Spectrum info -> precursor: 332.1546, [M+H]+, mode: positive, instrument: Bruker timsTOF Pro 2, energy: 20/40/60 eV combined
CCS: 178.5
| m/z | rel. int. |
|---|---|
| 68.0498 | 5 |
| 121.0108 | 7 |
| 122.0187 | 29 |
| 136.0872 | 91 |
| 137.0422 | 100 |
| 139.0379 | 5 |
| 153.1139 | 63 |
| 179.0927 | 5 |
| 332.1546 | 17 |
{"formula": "C16H21N5OS", "smiles": "CSc1ccc(CNC(=O)NC2CCCn3nc(C)nc32)cc1"}
